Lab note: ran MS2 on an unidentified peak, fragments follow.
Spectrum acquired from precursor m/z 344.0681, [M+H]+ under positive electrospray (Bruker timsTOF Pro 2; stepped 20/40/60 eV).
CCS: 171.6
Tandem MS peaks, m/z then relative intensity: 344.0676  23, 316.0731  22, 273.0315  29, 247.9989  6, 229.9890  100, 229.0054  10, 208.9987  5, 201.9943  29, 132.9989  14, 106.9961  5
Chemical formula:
C14H12F3N3O2S
Predicted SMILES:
CC1C(=O)NCCN1C(=O)c1cccc2sc(C(F)(F)F)nc12
Can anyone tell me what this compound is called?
3-methyl-4-[2-(trifluoromethyl)-1,3-benzothiazole-4-carbonyl]piperazin-2-one
